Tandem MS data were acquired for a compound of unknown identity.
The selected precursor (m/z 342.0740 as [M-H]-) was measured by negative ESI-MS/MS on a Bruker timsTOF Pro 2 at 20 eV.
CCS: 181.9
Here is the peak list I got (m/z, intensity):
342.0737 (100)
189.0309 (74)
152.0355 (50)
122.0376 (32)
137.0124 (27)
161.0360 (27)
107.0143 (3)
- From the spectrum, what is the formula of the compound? C16H13N3O6
- Give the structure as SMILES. COc1ccc([N+](=O)[O-])c(C(=O)Nc2ccc3c(c2)oc(=O)n3C)c1
